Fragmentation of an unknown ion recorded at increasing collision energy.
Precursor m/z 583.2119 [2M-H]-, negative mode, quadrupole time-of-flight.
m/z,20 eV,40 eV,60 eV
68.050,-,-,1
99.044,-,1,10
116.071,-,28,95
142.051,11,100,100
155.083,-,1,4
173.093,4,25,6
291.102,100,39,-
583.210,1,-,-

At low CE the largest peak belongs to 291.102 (C11H19N2O5S-); by high CE, 142.051 (C6H8NO3-) is largest.
Product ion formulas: 291.102 C11H19N2O5S-; 173.093 C7H13N2O3-; 142.051 C6H8NO3-; 116.071 C5H10NO2-; 99.044 C5H7O2-
What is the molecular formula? C11H20N2O5S
Top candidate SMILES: CC(C)C(NC(=O)N(C)C1CCS(=O)(=O)C1)C(=O)O
